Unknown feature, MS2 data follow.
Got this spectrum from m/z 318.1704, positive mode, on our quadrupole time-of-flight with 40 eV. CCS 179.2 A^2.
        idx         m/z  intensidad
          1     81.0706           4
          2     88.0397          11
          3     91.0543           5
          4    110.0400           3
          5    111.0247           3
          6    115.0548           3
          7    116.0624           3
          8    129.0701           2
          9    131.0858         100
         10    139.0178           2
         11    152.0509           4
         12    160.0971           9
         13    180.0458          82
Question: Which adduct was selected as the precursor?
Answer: [M+H]+
Question: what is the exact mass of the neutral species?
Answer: 317.1627
Question: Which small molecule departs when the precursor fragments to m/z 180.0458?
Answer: C6H18O3
Question: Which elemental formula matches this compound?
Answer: C18H23NO4
Question: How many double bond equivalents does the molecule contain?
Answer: 8
Question: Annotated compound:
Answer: 2-[2-(2,3-dihydro-1H-inden-5-yl)-N-(oxan-4-yl)acetamido]acetic acid
Question: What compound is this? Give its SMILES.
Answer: O=C(O)CN(C(=O)Cc1ccc2c(c1)CCC2)C1CCOCC1
